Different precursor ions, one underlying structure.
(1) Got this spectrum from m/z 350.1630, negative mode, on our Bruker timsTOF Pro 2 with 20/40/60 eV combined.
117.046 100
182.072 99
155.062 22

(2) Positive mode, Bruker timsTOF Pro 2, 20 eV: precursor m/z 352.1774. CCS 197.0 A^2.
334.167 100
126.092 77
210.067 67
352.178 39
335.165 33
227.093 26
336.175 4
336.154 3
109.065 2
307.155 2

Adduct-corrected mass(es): 351.1703 from 350.1630 as [M-H]-, 351.1701 from 352.1774 as [M+H]+.
{"formula": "C19H21N5O2", "fragments": "from the [M+H]+ precursor, 334.167 C19H20N5O+; 227.093 C12H11N4O+; 210.067 C12H8N3O+; 126.092 C7H12NO+", "smiles": "Cc1cc(C(=O)NC2CCC(=O)NC2(C)C)nn1-c1cccc(C#N)c1", "name": "1-(3-cyanophenyl)-N-(2,2-dimethyl-6-oxopiperidin-3-yl)-5-methyl-1H-pyrazole-3-carboxamide"}
